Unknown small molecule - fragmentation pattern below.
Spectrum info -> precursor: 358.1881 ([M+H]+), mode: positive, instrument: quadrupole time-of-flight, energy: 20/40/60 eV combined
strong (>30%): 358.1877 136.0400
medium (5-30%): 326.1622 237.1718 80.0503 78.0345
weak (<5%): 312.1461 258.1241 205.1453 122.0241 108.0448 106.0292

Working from [M+H]+: M = 358.1881 - 1.0073 = 357.1808 Da.
Accurate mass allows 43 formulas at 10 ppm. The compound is C18H23N5O3 (+2.1 ppm, 10 rings plus double bonds).
Annotated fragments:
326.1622 C17H20N5O2+, loss of methanol (CH4O)
136.0400 C7H6NO2+, loss of C11H18N4O
108.0448 C6H6NO+, loss of C12H18N4O2
106.0292 C6H4NO+, loss of C12H20N4O2
80.0503 C5H6N+, loss of C13H18N4O3
78.0345 C5H4N+, loss of C13H20N4O3
Substructures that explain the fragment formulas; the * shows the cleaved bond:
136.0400 *C(=O)c1cccnc1OC
108.0448 *c1cccnc1OC
106.0292 *c1cccnc1OC
80.0503 *c1cccnc1*
Match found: C18H23N5O3 / COc1ncccc1C(=O)N1CC(c2nc(COC)n[nH]2)C(C2CC2)C1
A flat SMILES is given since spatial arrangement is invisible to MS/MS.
